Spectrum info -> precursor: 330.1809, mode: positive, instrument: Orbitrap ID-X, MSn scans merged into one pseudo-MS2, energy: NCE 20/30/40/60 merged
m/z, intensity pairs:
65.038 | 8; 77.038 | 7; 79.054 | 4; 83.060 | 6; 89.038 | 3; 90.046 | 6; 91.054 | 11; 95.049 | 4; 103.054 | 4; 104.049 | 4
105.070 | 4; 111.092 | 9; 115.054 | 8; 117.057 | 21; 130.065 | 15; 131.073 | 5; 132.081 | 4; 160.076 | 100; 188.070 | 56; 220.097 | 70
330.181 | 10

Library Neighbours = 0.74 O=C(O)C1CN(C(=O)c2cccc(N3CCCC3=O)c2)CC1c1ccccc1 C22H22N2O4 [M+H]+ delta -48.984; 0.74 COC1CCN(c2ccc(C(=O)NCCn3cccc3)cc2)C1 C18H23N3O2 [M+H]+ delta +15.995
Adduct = [M+H]+
Formula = C18H23N3O3
Fragments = 220.097 C12H14NO3+; 188.070 C11H10NO2+; 160.076 C10H10NO+; 130.065 C9H8N+; 117.057 C8H7N+; 111.092 C6H11N2+; 91.054 C7H7+; 65.038 C5H5+
Smiles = CCn1cc(C2C(C(=O)OC)=C(C)NC3=C2C(=O)CCC3)c(C)n1
